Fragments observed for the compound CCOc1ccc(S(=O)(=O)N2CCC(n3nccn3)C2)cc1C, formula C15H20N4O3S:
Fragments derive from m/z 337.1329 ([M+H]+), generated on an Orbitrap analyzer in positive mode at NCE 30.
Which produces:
(68.0493; 6) "C4H6N+" / (79.0541; 2) "C6H7+" / (91.0541; 3) "C7H7+" / (123.0438; 4) / (137.0819; 4) "C6H9N4+" / (151.0751; 19) / (153.0907; 13) / (160.1119; 4) / (161.1153; 4) / (163.0864; 41) / (199.0420; 100) "C9H11O3S+" / (201.0438; 15) "C6H9N4O2S+" / (337.1335; 2) "C15H21N4O3S+".
